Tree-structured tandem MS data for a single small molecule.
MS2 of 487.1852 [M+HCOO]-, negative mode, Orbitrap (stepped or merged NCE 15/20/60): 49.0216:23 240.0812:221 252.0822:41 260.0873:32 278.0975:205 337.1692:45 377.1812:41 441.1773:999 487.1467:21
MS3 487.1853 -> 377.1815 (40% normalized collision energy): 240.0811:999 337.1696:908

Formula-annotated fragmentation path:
C26H26F3N2O4- -(C2H3FO4)-> C24H23F2N2-
FORMULA: C25H25F3N2O2
CLASS: Alkaloids and derivatives / Harmala alkaloids
SMILES: C(=O)(O)C=Cc1cc(F)c(C2c3[nH]c4ccccc4c3CC(C)N2CC(C)(C)F)c(F)c1
